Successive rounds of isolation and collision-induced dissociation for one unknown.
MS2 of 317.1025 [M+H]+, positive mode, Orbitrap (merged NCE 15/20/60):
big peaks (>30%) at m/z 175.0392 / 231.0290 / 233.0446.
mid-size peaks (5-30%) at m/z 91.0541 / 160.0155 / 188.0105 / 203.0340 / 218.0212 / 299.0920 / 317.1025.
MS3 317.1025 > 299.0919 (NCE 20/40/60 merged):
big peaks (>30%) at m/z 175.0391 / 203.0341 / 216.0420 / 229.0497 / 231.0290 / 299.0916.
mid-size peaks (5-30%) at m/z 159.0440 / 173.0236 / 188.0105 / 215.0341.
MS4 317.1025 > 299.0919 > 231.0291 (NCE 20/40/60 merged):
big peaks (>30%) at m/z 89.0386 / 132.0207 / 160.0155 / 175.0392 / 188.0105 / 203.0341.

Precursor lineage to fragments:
C17H17O6+ -(H2O)-> C17H15O5+ -(C5H8)-> C12H7O5+
formula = C17H16O6
np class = Shikimates and Phenylpropanoids > Coumarins > Furocoumarins
name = Apaensin
smiles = C=C(C)C(O)COc1c2ccoc2c(OC)c2oc(=O)ccc12
reported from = Angelica dahurica
